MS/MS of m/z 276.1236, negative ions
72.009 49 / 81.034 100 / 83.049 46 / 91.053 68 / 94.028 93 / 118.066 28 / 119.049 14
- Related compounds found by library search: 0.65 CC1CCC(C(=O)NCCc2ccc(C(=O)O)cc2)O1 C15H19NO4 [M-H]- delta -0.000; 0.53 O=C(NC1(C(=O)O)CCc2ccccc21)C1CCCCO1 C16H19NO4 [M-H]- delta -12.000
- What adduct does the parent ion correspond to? [M-H]-
- So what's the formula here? C15H19NO4
- What's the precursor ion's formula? C15H18NO4-
- Functional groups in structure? carboxylic acid; amide; benzene ring
- SMILES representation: CC1CCC(C(=O)NCCc2cccc(C(=O)O)c2)O1
- Instrument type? Bruker timsTOF Pro 2
- Collision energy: 60 eV
- Collision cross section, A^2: 186.9
